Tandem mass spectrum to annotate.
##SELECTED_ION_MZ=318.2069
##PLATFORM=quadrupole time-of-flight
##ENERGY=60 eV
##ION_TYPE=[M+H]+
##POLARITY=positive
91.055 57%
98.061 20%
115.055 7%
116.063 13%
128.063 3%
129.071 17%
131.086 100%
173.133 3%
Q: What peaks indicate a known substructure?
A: 91.055 = benzyl/tropylium
Q: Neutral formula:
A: C19H27NO3
Q: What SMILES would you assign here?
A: CC(C)c1ccc2c(c1)C(NC(=O)C1(O)CCOCC1)CCC2
